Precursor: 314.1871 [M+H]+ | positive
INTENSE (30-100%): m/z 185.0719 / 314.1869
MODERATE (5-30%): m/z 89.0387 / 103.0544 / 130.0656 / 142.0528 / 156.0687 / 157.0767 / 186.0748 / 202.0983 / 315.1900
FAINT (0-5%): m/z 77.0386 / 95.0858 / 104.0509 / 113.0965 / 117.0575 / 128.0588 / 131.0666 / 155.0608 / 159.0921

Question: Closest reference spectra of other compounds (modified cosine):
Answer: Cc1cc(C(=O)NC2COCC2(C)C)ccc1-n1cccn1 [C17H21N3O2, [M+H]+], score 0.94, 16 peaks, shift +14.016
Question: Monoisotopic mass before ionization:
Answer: 313.1790
Question: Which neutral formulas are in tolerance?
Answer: C18H23N3O2 (+2.5 ppm), C17H28ClNO2 (-3.3 ppm), C15H27ClF3N (+4.5 ppm); 25 CHNOPSFCl formulas within 10 ppm
Question: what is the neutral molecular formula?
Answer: C18H23N3O2
Question: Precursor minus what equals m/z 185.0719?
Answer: C7H15NO
Question: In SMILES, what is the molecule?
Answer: C(NC(=O)c1ccc(-n2cccn2)c(C)c1)C1(C)CCCCO1
Question: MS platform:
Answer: Bruker timsTOF Pro 2
Question: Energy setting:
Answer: stepped 20/40/60 eV
Question: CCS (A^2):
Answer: 180.9
